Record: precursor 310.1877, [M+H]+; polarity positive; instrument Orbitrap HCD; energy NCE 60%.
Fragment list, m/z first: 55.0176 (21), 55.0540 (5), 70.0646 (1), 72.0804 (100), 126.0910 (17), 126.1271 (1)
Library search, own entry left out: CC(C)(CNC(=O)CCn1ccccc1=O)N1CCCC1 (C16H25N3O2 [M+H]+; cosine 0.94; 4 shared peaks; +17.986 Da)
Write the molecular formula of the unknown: C14H23N5O3
Structure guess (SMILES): CC(C)(CNC(=O)CCn1cc([N+](=O)[O-])cn1)N1CCCC1
